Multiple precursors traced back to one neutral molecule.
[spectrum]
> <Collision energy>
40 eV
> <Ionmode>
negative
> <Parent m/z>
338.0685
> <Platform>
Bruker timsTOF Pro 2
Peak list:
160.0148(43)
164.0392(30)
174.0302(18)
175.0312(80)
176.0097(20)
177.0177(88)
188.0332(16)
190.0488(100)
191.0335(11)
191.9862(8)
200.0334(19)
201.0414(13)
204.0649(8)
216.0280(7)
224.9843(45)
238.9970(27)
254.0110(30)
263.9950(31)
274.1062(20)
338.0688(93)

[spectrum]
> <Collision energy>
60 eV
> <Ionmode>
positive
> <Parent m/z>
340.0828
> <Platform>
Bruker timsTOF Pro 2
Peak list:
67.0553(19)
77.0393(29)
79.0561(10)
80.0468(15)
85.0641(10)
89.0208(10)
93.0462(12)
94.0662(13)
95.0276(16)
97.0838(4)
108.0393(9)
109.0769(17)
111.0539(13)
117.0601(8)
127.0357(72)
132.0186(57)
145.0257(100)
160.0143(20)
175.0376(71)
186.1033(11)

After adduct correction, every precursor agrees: 339.0758 from 338.0685 as [M-H]-; 339.0755 from 340.0828 as [M+H]+.
Give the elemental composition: C13H16F3NO4S. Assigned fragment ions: from the [M+H]+ precursor, 175.0376 C8H6F3O+; 145.0257 C7H4F3+; 132.0186 C6H3F3+; 127.0357 C7H5F2+; 67.0553 C5H7+. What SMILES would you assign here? COc1cc(C(F)(F)F)cc(S(=O)(=O)NC2CCCOC2)c1.
